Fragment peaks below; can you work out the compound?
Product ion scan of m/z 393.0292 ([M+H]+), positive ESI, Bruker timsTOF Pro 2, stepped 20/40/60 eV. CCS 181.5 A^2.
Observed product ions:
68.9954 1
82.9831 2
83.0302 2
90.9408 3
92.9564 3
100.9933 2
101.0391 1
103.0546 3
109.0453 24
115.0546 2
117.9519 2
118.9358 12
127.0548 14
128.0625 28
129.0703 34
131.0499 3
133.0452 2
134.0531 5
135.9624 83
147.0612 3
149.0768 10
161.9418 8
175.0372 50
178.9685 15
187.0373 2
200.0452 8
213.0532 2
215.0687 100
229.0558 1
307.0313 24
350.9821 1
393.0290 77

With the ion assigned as [M+H]+, the free molecule has mass 393.0292 - 1.0073 = 392.0219.
Formula: C15H12ClF3N2O3S, +2.5 ppm, RDBE 9 (one of 239 candidates at 10 ppm).
Assigned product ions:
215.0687 C11H10F3O+, loss of C4H3ClN2O2S
175.0372 C8H6F3O+, loss of C7H7ClN2O2S
135.9624 C3H3ClNOS+, loss of C12H10F3NO2
129.0703 C10H9+, loss of C5H4ClF3N2O3S
128.0625 C10H8+, loss of C5H5ClF3N2O3S
118.9358 C3ClOS+, loss of C12H13F3N2O2
103.0546 C8H7+, loss of C7H6ClF3N2O3S
Thus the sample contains 4-chloro-3-hydroxy-N-[(1r,3r)-3-[3-(trifluoromethoxy)phenyl]cyclobutyl]-1,2-thiazole-5-carboxamide (C15H12ClF3N2O3S), drawn as O=C(NC1CC(c2cccc(OC(F)(F)F)c2)C1)c1snc(O)c1Cl.
